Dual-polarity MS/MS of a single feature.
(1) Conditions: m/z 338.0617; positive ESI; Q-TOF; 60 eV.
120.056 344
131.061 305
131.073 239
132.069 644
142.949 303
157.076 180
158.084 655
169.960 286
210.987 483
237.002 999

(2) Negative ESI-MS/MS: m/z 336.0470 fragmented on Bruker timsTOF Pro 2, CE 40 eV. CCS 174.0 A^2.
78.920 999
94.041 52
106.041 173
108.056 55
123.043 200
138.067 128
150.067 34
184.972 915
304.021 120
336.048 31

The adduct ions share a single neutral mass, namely 337.0544 from 338.0617 as [M+H]+; 337.0543 from 336.0470 as [M-H]-.
1. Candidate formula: C13H16BrN5O
2. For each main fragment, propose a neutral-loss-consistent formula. from the [M-H]- precursor, 184.972 C6H6BrN2-, 138.067 C6H8N3O-, 123.043 C5H5N3O-, 106.041 C5H4N3-, 78.920 Br-
3. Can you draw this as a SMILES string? COC1CC(c2ncn[nH]2)N(c2ccc(Br)c(C)n2)C1
